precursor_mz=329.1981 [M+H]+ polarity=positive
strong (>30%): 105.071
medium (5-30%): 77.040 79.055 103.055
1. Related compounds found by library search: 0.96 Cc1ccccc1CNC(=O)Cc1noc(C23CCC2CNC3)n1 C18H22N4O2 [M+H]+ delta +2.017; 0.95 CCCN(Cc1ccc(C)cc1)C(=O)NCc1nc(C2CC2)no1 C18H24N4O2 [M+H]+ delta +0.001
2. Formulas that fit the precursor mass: C15H25FN4O3 (-0.7 ppm), C18H24N4O2 (+2.7 ppm), C14H30ClFN2O3 (-6.3 ppm), C13H24F4N4O (+6.7 ppm), C15H30F2O3S (+7.5 ppm); 29 CHNOPSFCl formulas within 10 ppm
3. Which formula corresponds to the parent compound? C18H24N4O2
4. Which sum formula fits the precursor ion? C18H25N4O2+
5. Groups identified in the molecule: tertiary amine, urea, benzene ring, piperazine
6. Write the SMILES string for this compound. c1(CN2CCN(C(=O)Nc3c(C)noc3C)CC2)cccc(C)c1
7. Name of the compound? N-(3,5-dimethyl-1,2-oxazol-4-yl)-4-[(3-methylphenyl)methyl]piperazine-1-carboxamide
8. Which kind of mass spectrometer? Bruker timsTOF Pro 2
9. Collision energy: 60 eV
10. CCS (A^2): 182.9
